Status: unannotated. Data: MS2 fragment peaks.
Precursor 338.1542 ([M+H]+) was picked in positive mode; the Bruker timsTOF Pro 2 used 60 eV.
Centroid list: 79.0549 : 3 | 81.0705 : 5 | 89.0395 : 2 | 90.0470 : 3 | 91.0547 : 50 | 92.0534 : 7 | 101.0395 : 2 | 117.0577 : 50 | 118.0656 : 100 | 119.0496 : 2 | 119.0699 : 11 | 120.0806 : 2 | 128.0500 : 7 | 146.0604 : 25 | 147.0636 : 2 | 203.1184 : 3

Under [M+H]+, neutral M equals 338.1542 - 1.0073 = 337.1469 Da.
At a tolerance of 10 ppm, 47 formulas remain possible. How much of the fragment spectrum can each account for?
C16H23N3O3S +2.7 ppm, 100%
C18H24ClNO3 +7.3 ppm, 97%
C17H24NO4P +7.8 ppm, 97%
In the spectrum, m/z 92.0534 is attributed to C3H10NS+ from C16H23N3O3S, which C18H24ClNO3 cannot reproduce.
Fragment-based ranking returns C16H23N3O3S; error = +2.7 ppm, RDBE = 7.
What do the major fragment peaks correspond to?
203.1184 C12H15N2O+, loss of C4H9NO2S
146.0604 C9H8NO+, loss of C7H16N2O2S
128.0500 C9H6N+, loss of C7H18N2O3S
118.0656 C8H8N+, loss of C8H16N2O3S
117.0577 C8H7N+, loss of C8H17N2O3S
92.0534 C3H10NS+, loss of C13H14N2O3
91.0547 C7H7+, loss of C9H17N3O3S
81.0705 C6H9+, loss of C10H15N3O3S
79.0549 C6H7+, loss of C10H17N3O3S
Substructure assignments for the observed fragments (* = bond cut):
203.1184 *CC(*)CNC(=O)C1CC1c1cccnc1
146.0604 *C(=O)C1CC1c1cccnc1
118.0656 *C1CC1c1cccnc1
117.0577 *C1CC1c1cccnc1
These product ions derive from CS(=O)(=O)NC1CCCC1CNC(=O)C1CC1c1cccnc1, molecular formula C16H23N3O3S.
